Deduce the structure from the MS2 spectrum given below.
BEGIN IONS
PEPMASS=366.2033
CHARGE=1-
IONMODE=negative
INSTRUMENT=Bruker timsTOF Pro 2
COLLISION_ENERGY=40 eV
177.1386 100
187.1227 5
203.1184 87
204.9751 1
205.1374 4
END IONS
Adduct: [M+HCOO]-
Formula: C17H27N3O3
Groups: amide; alcohol; pyrrolidine; pyrimidine
Smiles: CCC(C)c1nc(C)c(CC(=O)N2CC(O)CC2CO)c(C)n1
Name: 2-[2-(butan-2-yl)-4,6-dimethylpyrimidin-5-yl]-1-[4-hydroxy-2-(hydroxymethyl)pyrrolidin-1-yl]ethan-1-one
